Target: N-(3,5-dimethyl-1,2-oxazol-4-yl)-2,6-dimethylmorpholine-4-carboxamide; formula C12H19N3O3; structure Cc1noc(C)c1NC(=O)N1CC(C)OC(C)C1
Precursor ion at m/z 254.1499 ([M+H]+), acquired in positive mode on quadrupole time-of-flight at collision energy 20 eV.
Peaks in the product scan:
strong (>30%): 142.0866 [C7H12NO2+]
medium (5-30%): 84.0449 [C4H6NO+] 116.1078 [C6H14NO+] 98.0971 [C6H12N+] 254.1514 [C12H20N3O3+]
weak (<5%): 114.0920 [C6H12NO+]
Ion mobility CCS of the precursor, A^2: 161.6
